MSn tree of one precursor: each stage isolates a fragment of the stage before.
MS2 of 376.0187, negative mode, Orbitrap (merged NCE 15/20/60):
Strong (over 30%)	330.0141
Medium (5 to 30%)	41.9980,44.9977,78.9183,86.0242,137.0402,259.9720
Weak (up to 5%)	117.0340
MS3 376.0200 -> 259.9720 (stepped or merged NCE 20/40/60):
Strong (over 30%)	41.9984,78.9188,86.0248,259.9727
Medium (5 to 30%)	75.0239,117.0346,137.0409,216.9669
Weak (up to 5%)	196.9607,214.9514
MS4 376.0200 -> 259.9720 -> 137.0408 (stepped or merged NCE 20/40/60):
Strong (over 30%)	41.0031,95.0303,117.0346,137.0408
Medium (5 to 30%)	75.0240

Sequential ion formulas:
C14H16BrFNO5- -(C2H9FO4)-> C12H7BrNO-
What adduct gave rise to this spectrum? [M+HCOO]-. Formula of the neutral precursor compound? C13H15BrFNO3. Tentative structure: CC(O)(C(=O)NC1CC(O)C1)c1ccc(F)c(Br)c1.
